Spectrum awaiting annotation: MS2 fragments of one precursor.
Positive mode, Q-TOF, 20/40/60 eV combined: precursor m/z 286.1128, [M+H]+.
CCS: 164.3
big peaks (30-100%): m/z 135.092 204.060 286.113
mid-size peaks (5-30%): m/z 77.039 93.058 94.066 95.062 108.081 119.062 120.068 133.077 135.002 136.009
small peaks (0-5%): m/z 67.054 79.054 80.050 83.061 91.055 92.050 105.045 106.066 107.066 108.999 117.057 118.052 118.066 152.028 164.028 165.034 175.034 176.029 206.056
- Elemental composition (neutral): C14H15N5S
- Structure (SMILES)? Cn1cc(C2CCCN2c2ncnc3sccc23)cn1
